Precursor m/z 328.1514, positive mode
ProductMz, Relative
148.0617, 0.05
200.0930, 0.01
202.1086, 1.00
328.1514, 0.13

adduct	[M+H]+
candidate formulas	C15H17N7O2 (-0.8 ppm), C17H20F3NO2 (-1.5 ppm), C14H27ClFNO2S (+1.9 ppm), C14H21F4NO3 (-5.0 ppm); 22 CHNOPSFCl formulas within 5 ppm
formula	C15H17N7O2
smiles	C1CC(Oc2ncc(OC)cn2)CCN1c1ncnc2nc[nH]c12
instrument	Orbitrap ID-X
collision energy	15% (normalized)
